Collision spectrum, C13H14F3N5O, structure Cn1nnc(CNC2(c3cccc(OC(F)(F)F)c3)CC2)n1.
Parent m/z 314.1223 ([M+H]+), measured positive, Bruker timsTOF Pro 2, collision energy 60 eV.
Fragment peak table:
- > 30 %: 115.055
- 5–30 %: 89.039, 109.046, 117.059, 133.046
- ≤ 5 %: 68.996, 85.052, 103.055, 175.037, 188.033, 199.037, 227.056
